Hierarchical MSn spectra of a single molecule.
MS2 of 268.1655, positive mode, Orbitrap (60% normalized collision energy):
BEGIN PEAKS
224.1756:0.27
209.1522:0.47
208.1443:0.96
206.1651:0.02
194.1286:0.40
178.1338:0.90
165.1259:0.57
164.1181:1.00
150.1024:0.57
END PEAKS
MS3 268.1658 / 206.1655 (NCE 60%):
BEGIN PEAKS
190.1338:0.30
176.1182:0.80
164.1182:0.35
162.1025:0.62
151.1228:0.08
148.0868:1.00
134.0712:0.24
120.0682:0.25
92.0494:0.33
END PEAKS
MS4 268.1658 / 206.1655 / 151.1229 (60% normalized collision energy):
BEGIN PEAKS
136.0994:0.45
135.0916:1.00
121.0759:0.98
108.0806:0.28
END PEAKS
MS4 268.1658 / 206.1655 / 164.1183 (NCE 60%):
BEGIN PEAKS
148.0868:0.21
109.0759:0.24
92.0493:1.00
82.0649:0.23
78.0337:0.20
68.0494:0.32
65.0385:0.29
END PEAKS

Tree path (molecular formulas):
C13H22N3O3+, minus CH2O3 gives C12H20N3+, minus C3H5N gives C9H15N2+
C13H22N3O3+, minus CH2O3 gives C12H20N3+, minus C3H6 gives C9H14N3+
adduct	[M+H]+
formula	C13H21N3O3
smiles	CCN(CCO)c1cc(C(C)(C)C)nc(C(=O)O)n1
